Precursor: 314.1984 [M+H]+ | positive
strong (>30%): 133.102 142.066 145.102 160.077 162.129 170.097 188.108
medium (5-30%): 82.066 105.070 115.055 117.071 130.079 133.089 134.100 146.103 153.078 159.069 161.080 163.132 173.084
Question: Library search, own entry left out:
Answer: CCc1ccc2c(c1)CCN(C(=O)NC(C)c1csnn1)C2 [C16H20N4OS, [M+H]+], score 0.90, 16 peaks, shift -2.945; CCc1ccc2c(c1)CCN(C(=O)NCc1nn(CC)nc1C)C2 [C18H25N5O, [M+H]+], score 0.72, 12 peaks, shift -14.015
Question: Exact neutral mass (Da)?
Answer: 313.1903
Question: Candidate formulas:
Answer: C17H23N5O (+2.8 ppm), C17H31NS2 (+4.3 ppm), C16H27NO5 (+7.0 ppm), C14H27N5OS (-8.0 ppm); 16 CHNOPSFCl formulas within 10 ppm
Question: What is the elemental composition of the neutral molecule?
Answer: C17H23N5O
Question: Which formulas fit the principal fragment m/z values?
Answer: 162.129 C11H16N+, 160.077 C10H10NO+, 145.102 C11H13+
Question: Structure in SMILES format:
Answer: CCc1ccc2c(c1)CCN(C(=O)NCc1cn(CC)nn1)C2
Question: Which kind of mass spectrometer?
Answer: Bruker timsTOF Pro 2
Question: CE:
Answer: 40 eV
Question: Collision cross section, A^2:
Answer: 183.4
